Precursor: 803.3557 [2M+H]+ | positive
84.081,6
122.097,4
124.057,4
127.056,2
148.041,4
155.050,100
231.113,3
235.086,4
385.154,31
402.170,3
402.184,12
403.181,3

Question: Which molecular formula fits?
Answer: C24H23N3O3
Question: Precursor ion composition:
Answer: C48H47N6O6+
Question: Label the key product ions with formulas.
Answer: 385.154 C24H21N2O3+; 235.086 C15H11N2O+; 155.050 C11H7O+; 148.041 C8H6NO2+; 84.081 C5H10N+
Question: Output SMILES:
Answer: C(N)(=O)c1ccc(C(=O)N2CCCC(NC(=O)c3ccc4ccccc4c3)C2)cc1
Question: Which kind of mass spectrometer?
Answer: Bruker timsTOF Pro 2
Question: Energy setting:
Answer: 60 eV
Question: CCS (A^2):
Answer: 277.8
